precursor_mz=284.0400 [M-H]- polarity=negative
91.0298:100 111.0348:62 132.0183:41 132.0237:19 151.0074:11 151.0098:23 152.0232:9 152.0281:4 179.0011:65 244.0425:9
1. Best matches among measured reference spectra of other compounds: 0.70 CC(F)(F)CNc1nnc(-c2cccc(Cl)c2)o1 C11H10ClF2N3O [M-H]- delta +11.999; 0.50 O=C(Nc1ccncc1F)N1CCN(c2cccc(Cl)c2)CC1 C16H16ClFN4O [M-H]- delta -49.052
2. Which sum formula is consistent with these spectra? C12H10ClF2N3O
3. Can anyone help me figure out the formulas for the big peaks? 244.0425 C10H9ClF2N3-, 179.0011 C8H4ClN2O-, 152.0232 C9H2N3-, 132.0183 C6H2N3O-
4. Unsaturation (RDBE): 8
5. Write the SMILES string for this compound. FC1(F)CC(Nc2nnc(-c3cccc(Cl)c3)o2)C1
6. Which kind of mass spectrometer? Bruker timsTOF Pro 2
7. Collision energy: 40 eV
8. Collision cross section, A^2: 162.3
